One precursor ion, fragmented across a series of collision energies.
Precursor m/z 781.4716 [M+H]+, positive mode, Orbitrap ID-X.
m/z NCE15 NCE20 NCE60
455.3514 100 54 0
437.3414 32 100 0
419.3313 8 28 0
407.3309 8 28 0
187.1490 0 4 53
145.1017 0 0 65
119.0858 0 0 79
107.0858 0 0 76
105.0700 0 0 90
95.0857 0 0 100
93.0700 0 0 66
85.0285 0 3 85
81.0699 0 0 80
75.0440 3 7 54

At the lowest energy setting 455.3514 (C30H47O3+) is the base peak; at the highest, 95.0857 (C7H11+) is.
Top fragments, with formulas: 455.3514 C30H47O3+; 437.3414 C30H45O2+; 419.3313 C30H43O+; 407.3309 C29H43O+; 187.1490 C14H19+; 145.1017 C11H13+; 119.0858 C9H11+; 107.0858 C8H11+
Formula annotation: C42H68O13
State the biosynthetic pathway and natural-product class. Terpenoids; Triterpenoids; Oleanane triterpenoids
Write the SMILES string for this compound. CC1OC(OC2CCC3(C)C(CCC4(C)C3C=CC3=C5CC(C)(C)CCC5(CO)C(O)CC34C)C2(C)CO)C(O)C(OC2OC(CO)C(O)C(O)C2O)C1O
Known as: saikosaponin B
